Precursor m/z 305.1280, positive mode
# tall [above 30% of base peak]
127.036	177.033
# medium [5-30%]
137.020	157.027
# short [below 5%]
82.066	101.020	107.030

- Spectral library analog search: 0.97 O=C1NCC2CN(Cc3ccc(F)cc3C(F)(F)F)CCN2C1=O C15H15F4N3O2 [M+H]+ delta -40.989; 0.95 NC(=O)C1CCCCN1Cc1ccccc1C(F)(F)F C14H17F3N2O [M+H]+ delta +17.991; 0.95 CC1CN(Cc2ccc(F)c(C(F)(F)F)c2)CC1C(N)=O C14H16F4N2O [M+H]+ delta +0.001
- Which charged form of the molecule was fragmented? [M+H]+
- Determine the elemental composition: C14H16F4N2O
- Parent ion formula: C14H17F4N2O+
- Suggested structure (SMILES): CC1CN(Cc2cc(C(F)(F)F)ccc2F)CC1C(N)=O
- Instrument: Bruker timsTOF Pro 2
- Energy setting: 60 eV
- Collision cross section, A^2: 164.7
